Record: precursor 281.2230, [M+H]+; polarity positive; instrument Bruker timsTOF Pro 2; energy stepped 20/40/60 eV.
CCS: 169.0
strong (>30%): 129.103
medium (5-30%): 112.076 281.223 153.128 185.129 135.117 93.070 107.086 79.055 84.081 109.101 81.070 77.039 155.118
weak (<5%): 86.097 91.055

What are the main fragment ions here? 153.128 C10H17O+; 129.103 C6H13N2O+; 112.076 C6H10NO+
Which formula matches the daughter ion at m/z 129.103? C6H13N2O+
Anyone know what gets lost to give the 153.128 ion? C6H12N2O
Formula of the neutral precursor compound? C16H28N2O2
Inferred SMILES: CN(C(=O)NC1CCOC2(CCCCC2)C1)C1CCC1
What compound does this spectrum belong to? 3-cyclobutyl-3-methyl-1-{1-oxaspiro[5.5]undecan-4-yl}urea
